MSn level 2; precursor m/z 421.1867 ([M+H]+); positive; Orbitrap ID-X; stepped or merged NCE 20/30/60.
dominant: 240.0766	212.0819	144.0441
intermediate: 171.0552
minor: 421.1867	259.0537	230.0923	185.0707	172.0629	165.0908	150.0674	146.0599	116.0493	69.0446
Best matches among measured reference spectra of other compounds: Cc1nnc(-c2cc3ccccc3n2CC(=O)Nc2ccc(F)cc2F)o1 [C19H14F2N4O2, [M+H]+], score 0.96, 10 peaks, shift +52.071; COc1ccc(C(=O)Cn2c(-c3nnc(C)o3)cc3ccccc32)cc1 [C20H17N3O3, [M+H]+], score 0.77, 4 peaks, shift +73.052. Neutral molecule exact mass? 420.1798. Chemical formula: C23H24N4O4. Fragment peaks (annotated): 240.0766 C13H10N3O2+; 212.0819 C12H10N3O+; 171.0552 C10H7N2O+; 144.0441 C9H6NO+; 116.0493 C8H6N+. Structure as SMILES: COc1ccc(CCNC(=O)Cn2c(-c3nnc(C)o3)cc3ccccc32)cc1OC.
